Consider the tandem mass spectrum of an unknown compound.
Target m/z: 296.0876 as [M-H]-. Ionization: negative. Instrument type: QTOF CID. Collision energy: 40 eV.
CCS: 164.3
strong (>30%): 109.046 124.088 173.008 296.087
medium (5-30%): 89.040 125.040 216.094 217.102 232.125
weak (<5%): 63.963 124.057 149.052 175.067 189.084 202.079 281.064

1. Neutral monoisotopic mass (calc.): 297.0947
2. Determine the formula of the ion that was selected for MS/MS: C13H15FN3O2S-
3. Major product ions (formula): 173.008 C7H6FO2S-; 124.088 C6H10N3-; 109.046 C7H6F-; 89.040 C7H5-
4. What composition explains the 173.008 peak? C7H6FO2S-
5. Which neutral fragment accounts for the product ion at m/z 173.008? C6H9N3
6. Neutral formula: C13H16FN3O2S
7. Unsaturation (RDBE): 7
8. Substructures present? aniline nitrogen, sulfonamide, benzene ring, pyrazole, aryl fluoride
9. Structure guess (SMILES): S(=O)(=O)(Nc1c(C)c(C)nn1C)c1ccc(C)c(F)c1
10. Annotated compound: 3-fluoro-4-methyl-N-(1,3,4-trimethyl-1H-pyrazol-5-yl)benzene-1-sulfonamide
